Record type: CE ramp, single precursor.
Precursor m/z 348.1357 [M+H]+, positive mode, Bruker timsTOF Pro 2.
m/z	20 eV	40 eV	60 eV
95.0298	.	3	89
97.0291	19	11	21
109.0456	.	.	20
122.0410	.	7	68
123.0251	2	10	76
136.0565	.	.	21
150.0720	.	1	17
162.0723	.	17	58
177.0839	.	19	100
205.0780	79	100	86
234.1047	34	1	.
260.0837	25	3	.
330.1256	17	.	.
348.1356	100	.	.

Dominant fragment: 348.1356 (C17H19FN3O4+) at low energy, 177.0839 (C10H10FN2+) at high energy.
- Note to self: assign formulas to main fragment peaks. 330.1256 C17H17FN3O3+, 260.0837 C13H11FN3O2+, 234.1047 C12H13FN3O+, 205.0780 C11H10FN2O+, 177.0839 C10H10FN2+, 109.0456 C7H6F+, 95.0298 C6H4F+
- Molecular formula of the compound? C17H18FN3O4
- Predicted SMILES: CC1(c2nnc(-c3cccc(F)c3)o2)CN(C(=O)C2(O)CCOC2)C1
